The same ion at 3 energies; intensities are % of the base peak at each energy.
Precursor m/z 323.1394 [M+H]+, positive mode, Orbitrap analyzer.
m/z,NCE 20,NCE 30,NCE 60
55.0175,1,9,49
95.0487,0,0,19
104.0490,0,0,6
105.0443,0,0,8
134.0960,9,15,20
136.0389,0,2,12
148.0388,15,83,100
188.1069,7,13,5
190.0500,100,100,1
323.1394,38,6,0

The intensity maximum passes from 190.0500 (C10H8NO3+) at low energy to 148.0388 (C8H6NO2+) at high energy.
Fragments	190.0500 C10H8NO3+; 188.1069 C12H14NO+; 148.0388 C8H6NO2+; 136.0389 C7H6NO2+; 134.0960 C9H12N+; 95.0487 C6H7O+; 55.0175 C3H3O+
Formula	C19H18N2O3
Smiles	O=C(CCn1c(=O)oc2ccccc21)N1CCc2ccccc2C1
